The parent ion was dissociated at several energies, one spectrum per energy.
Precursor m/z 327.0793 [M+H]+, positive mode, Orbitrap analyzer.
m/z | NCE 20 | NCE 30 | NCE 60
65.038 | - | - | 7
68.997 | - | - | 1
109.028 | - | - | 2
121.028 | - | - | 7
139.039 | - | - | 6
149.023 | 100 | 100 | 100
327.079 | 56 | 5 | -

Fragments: 149.023 C8H5O3+
Formula: C17H14N2O3S
Name: N-(4,6-dimethyl-1,3-benzothiazol-2-yl)-1,3-benzodioxole-5-carboxamide
Smiles: Cc1cc(C)c2nc(NC(=O)c3ccc4c(c3)OCO4)sc2c1
